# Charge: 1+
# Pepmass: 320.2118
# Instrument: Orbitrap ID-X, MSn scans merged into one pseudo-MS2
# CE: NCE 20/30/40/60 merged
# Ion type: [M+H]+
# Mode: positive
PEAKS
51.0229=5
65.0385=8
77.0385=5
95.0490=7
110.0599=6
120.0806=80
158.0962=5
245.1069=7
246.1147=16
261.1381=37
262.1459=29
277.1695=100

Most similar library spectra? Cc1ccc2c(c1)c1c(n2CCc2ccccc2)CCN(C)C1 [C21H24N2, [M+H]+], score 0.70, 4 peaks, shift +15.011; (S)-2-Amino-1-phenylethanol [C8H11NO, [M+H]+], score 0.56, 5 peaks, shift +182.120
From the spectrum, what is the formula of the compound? C21H25N3
Which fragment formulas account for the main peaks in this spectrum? 277.1695 C19H21N2+; 262.1459 C18H18N2+; 261.1381 C18H17N2+; 246.1147 C17H14N2+; 120.0806 C8H10N+
Fragment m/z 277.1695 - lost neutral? C2H5N
Likely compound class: N-alkylindoles
Proposed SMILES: c1c(C)ccc2c1c1c(n2CCc2ccc(C)nc2)CCN(C)C1
Structure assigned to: Dimebolin
